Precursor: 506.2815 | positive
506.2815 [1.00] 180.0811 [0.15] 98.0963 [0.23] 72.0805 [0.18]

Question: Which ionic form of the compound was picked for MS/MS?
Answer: [M+H]+
Question: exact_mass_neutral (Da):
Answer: 505.2729
Question: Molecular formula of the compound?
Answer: C33H35N3O2
Question: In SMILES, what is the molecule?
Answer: CC(C)NCC(O)COC(Cn1c2ccccc2c2ccccc21)Cn1c2ccccc2c2ccccc21
Question: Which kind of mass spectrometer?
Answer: Orbitrap ID-X
Question: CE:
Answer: 20% (normalized)
